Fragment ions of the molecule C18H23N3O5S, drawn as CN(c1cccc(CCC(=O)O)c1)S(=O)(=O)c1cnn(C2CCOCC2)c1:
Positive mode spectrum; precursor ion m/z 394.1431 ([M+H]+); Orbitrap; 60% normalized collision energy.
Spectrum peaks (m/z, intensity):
HIGH (>30%) | 160.0756, 161.0835, 132.0806
MID (5-30%) | 67.0539, 57.0696, 116.0619, 133.0884, 55.0540, 43.0177, 134.0963, 133.0647, 85.0645
LOW (<5%) | 130.9909, 179.0945
